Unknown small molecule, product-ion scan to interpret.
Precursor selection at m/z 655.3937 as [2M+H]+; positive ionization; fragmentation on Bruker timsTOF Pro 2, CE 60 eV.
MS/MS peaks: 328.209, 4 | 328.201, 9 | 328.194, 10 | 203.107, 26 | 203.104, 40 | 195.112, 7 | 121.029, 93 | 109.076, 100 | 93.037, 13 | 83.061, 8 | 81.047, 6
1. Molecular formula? C19H25N3O2
2. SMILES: C1(Oc2ccc(C(=O)NC(C)c3nccn3C)cc2)CCCCC1
